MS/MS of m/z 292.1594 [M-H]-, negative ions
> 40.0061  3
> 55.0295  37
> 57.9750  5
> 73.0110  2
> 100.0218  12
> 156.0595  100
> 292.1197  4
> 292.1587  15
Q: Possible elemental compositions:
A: C12H25FN3O2P (-0.6 ppm), C13H25ClFN3O (-1.2 ppm), C14H23N5S (-2.5 ppm), C15H29Cl2N (-3.5 ppm); 7 CHNOPSFCl formulas within 5 ppm
Q: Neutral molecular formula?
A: C14H23N5S
Q: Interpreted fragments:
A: 156.0595 C6H10N3S-
Q: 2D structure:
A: c1c(C(C)(C)C)n[nH]c1CN(C)c1nc(CCC)ns1
Q: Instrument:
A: Orbitrap ID-X
Q: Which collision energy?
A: merged NCE 15/20/60
